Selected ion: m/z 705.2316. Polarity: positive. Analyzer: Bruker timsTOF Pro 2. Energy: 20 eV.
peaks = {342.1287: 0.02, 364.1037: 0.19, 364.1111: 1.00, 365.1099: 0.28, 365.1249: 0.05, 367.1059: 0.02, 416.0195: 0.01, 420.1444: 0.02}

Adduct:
[2M+Na]+
What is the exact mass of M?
341.1198
MolecularFormula:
C18H19N3O2S
